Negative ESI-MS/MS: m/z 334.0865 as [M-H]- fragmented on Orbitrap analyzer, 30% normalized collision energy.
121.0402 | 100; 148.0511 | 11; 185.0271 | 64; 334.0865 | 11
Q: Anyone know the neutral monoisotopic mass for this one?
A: 335.0940
Q: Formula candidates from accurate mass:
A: C15H17N3O4S (-0.6 ppm), C15H14F5NO2 (-2.1 ppm), C17H18ClNO4 (+4.0 ppm), C16H18NO5P (+4.5 ppm); 40 CHNOPSFCl formulas within 5 ppm
Q: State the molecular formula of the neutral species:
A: C15H17N3O4S
Q: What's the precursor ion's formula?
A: C15H16N3O4S-
Q: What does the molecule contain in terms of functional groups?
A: methoxy; sulfonamide; benzene ring; pyrimidine
Q: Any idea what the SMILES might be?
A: c1nc2c(c(=O)[nH]1)CN(S(=O)(=O)c1cc(C)ccc1OC)CC2
